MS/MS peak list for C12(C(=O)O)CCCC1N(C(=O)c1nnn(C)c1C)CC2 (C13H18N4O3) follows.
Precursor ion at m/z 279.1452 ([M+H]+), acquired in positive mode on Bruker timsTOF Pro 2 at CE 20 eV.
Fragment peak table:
- Strong (>30%): 233.1403 [C12H17N4O+], 98.0606 [C5H8NO+], 279.1459 [C13H19N4O3+], 251.1397, 261.1355 [C13H17N4O2+]
- Medium (5-30%): 177.1394, 124.0513 [C5H6N3O+], 179.1550, 223.1448, 154.0870 [C8H12NO2+]
- Weak (<5%): 205.1343, 120.0815 [C8H10N+]
CCS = 161.2
